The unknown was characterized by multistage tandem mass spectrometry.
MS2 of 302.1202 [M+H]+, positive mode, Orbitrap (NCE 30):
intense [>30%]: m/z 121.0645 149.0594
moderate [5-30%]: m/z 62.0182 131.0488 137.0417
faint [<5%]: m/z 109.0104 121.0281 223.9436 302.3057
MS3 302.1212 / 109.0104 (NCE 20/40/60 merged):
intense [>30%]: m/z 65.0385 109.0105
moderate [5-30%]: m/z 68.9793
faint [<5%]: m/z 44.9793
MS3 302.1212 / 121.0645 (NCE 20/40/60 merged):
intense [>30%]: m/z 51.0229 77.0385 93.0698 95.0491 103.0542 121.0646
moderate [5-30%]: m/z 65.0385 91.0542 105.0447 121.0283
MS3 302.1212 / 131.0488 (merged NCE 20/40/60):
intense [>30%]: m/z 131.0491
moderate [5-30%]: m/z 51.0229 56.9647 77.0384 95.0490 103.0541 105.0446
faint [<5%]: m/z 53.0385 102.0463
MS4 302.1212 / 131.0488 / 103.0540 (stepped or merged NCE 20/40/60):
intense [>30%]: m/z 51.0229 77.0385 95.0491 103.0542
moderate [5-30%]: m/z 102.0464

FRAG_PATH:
C17H20NO2S+, minus C11H15NO2 gives C6H5S+
C17H20NO2S+, minus C9H11NOS gives C8H9O+
C17H20NO2S+, minus C8H13NOS gives C9H7O+, minus CO gives C8H7+
- Write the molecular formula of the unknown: C17H19NO2S
- Deduced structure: C(=O)(NCC1(c2cccs2)CC1)c1ccccc1OCC
